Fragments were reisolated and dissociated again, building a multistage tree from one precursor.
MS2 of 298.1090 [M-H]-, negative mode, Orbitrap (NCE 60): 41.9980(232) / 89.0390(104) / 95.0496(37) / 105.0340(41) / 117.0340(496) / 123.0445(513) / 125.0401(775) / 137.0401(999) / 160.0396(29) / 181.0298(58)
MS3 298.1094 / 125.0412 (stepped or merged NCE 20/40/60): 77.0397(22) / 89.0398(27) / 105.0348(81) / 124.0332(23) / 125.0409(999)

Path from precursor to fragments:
C14H17FNO5-, minus C7H11NO4 gives C7H6FO-
{"formula": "C14H18FNO5", "smiles": "CC(C)(C)OC(=O)NC(Cc1ccc(O)c(F)c1)C(=O)O", "name": "N-Boc-3-Fluoro-L-tyrosine"}
